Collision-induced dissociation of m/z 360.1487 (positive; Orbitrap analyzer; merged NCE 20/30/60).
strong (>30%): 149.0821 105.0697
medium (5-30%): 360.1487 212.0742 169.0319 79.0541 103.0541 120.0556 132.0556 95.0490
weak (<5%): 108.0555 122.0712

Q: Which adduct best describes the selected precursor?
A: [M+H]+
Q: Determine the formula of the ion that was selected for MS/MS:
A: C17H22N5O2S+
Q: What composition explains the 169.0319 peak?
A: C8H9O2S+
Q: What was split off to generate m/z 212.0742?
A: C7H8N4
Q: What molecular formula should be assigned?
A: C17H21N5O2S
Q: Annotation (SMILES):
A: Cc1cc2c(NC(C)c3cccc(S(=O)(=O)N(C)C)c3)nccn2n1
